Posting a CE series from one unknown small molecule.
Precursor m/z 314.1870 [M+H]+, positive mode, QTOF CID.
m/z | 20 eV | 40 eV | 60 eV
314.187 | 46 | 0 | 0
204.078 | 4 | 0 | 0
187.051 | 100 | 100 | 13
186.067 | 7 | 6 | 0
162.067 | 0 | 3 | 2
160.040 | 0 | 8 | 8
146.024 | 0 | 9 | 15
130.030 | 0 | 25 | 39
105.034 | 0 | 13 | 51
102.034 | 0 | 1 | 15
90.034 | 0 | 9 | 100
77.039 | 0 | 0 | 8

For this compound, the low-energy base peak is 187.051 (C10H7N2O2+) and the high-energy base peak is 90.034 (C6H4N+).
- Major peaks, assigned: 187.051 C10H7N2O2+; 130.030 C8H4NO+; 105.034 C7H5O+; 102.034 C7H4N+; 90.034 C6H4N+
- What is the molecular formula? C18H23N3O2
- Can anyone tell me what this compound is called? N-(4,4-dimethylcyclohexyl)-2-(5-methyl-1,3,4-oxadiazol-2-yl)benzamide
- Structure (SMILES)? Cc1nnc(-c2ccccc2C(=O)NC2CCC(C)(C)CC2)o1
